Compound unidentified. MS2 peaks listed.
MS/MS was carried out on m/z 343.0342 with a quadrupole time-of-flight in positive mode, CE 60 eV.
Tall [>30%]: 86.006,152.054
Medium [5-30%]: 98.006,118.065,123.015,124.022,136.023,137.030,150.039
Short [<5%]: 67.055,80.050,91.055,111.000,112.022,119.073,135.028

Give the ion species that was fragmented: [M+H]+. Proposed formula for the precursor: C14H16ClN2O2S2+. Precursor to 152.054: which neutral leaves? C6H6ClNO2S. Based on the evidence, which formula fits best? C14H15ClN2O2S2. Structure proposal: O=S(=O)(NC1(c2nccs2)CCCC1)c1ccc(Cl)cc1.
